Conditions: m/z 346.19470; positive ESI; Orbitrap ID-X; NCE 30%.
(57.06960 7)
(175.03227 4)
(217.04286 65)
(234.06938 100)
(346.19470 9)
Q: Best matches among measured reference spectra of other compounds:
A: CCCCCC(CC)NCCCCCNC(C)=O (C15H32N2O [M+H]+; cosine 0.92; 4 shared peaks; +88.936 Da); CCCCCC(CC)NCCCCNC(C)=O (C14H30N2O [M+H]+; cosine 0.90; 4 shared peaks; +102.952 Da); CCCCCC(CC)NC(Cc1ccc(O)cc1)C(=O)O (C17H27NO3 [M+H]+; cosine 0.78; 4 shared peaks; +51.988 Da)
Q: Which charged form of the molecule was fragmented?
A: [M+H]+
Q: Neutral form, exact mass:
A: 345.1875
Q: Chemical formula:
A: C19H27N3OS
Q: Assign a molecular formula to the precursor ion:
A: C19H28N3OS+
Q: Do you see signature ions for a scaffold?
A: 57.06960 = butyl cation
Q: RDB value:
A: 8
Q: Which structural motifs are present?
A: amide; thioether; benzene ring; imidazole
Q: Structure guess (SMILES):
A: CC(C)(C)CC(C)(C)NC(=O)CSc1ncc(-c2ccccc2)[nH]1
Q: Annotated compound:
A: 2-[(5-phenyl-1H-imidazol-2-yl)sulfanyl]-N-(2,4,4-trimethylpentan-2-yl)acetamide
